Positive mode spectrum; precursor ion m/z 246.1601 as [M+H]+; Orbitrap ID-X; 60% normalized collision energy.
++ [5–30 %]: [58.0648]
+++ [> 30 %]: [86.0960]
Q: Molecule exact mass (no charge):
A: 245.1528
Q: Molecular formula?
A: C14H19N3O
Q: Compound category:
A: Organoheterocyclic compounds > Azoles > Oxadiazoles
Q: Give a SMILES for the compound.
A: CCN(CC)CCc1nc(-c2ccccc2)no1
Q: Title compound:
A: Oxolamine
